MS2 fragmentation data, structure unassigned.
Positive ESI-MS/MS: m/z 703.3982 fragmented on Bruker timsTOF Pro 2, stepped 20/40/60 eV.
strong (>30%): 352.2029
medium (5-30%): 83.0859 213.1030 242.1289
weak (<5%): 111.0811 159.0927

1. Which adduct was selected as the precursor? [2M+H]+
2. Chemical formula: C21H25N3O2
3. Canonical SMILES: O=C(C1CCCCC1)N1CC(c2nc(-c3ccc4c(c3)CCC4)no2)C1
4. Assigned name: 5-(1-cyclohexanecarbonylazetidin-3-yl)-3-(2,3-dihydro-1H-inden-5-yl)-1,2,4-oxadiazole
